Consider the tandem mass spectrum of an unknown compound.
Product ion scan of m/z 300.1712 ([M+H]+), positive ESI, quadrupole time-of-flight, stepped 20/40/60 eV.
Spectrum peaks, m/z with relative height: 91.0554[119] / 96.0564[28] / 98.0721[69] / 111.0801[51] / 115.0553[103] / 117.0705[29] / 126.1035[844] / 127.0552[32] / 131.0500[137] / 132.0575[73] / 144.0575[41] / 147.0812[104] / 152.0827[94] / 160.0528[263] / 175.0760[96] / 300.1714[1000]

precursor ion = C17H22N3O2+
diagnostic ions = 91.0554 = benzyl/tropylium
formula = C17H21N3O2
rdbe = 9
smiles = CCc1cc(NC(=O)C2CC2c2ccccc2OC)n(C)n1
